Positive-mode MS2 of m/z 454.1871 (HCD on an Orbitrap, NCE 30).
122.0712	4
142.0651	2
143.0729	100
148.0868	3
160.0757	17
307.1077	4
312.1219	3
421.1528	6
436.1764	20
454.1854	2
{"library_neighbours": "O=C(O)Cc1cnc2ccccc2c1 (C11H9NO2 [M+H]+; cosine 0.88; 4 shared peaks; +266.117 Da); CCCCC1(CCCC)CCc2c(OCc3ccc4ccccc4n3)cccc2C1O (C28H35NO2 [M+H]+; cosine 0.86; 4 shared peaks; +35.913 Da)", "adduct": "[M+H]+", "neutral_mass": "453.1801", "formula": "C26H23N5O3", "fragments": "436.1764 C26H22N5O2+; 421.1528 C25H19N5O2+; 307.1077 C18H15N2O3+; 160.0757 C10H10NO+; 143.0729 C10H9N+", "smiles": "COc1ccc(NC(=O)c2cc(C)nc3cc(C)nn23)cc1OCc1ccc2ccccc2n1"}
